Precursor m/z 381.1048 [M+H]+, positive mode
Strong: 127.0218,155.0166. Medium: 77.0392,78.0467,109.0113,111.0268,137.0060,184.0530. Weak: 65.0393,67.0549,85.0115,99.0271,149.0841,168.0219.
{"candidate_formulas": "C8H17Cl2F3N10 (+2.2 ppm), C18H21ClN2O3S (+3.6 ppm), C21H17ClF4 (+5.3 ppm), C11H22ClFN2O9 (-6.0 ppm), C13H15F3N4O6 (+8.3 ppm); 166 CHNOPSFCl formulas within 10 ppm", "formula": "C18H21ClN2O3S", "name": "4-{[4-(2-chloro-5-methoxyphenyl)piperazin-1-yl]methyl}-5-methylthiophene-2-carboxylic acid", "smiles": "c1cc(Cl)c(N2CCN(Cc3cc(C(=O)O)sc3C)CC2)cc1OC", "instrument": "Bruker timsTOF Pro 2", "collision_energy": "60 eV"}
